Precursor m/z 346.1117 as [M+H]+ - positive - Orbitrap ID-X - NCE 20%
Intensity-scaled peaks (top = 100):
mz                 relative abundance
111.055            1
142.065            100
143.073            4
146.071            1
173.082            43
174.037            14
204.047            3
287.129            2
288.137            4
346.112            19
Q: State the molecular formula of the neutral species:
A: C19H15N5S
Q: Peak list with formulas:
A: 174.037 C10H8NS+, 173.082 C9H9N4+, 143.073 C10H9N+, 142.065 C10H8N+
Q: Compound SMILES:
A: Cn1c2ccccc2n2c(SCc3cnc4ccccc4c3)nnc12
